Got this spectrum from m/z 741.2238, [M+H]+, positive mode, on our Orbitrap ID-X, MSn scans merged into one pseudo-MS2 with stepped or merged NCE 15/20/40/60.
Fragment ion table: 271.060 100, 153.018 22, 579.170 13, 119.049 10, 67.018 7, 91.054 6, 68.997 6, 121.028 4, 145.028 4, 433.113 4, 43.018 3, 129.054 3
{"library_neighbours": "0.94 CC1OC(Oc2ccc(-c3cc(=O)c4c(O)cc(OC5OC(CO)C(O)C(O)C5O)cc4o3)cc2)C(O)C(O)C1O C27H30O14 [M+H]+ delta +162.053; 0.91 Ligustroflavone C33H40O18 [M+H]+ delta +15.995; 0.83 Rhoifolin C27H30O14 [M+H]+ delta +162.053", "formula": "C33H40O19", "class": "Phenylpropanoids and polyketides / Flavonoids", "smiles": "CC1OC(OC2C(Oc3cc(O)c4c(=O)cc(-c5ccc(O)cc5)oc4c3)OC(COC3OC(CO)C(O)C(O)C3O)C(O)C2O)C(O)C(O)C1O"}
